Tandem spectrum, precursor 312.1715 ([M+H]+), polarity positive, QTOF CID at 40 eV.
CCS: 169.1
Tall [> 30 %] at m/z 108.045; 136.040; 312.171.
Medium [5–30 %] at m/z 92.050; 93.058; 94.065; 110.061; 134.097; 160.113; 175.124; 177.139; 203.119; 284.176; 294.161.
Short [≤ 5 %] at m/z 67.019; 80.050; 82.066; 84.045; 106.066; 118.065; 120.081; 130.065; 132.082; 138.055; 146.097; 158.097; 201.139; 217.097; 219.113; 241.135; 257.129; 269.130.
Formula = C18H21N3O2
Groups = amide, phenol, pyridine, piperidine
Smiles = Cc1cc(C(=O)N2CCC(Cc3cccnc3)CC2)cc(O)n1
